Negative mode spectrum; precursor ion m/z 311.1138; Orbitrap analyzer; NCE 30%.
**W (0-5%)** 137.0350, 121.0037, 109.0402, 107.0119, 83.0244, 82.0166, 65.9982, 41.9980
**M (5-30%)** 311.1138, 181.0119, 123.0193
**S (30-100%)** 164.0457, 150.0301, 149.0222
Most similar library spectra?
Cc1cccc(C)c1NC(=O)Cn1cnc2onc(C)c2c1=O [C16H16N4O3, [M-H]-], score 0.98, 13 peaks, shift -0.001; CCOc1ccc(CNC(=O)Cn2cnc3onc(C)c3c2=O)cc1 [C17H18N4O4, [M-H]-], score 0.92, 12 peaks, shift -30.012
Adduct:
[M-H]-
Possible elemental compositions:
C11H25ClN4S2 (+0.5 ppm), C12H20F3N2O2P (-1.2 ppm), C10H21ClN4O5 (+3.3 ppm), C16H16N4O3 (-3.7 ppm); 23 CHNOPSFCl formulas within 5 ppm
Assigned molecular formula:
C16H16N4O3
Class-specific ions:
41.9980 = cyanate
Tentative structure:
CCc1ccc(NC(=O)Cn2cnc3onc(C)c3c2=O)cc1
Identify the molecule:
N-(4-ETHYLPHENYL)-2-{3-METHYL-4-OXO-4H,5H-[1,2]OXAZOLO[5,4-D]PYRIMIDIN-5-YL}ACETAMIDE
